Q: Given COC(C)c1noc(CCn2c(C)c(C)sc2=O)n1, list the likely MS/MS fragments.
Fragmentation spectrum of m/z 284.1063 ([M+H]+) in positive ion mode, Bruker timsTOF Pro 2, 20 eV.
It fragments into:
30-100%: 184.043, 155.082 [C7H11N2O2+], 130.033 [C5H8NOS+]. 5-30%: 123.056 [C6H7N2O+], 142.033 [C6H8NOS+]. 0-5%: 284.107 [C12H18N3O3S+], 101.072 [C4H9N2O+].
Ion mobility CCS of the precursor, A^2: 160.9
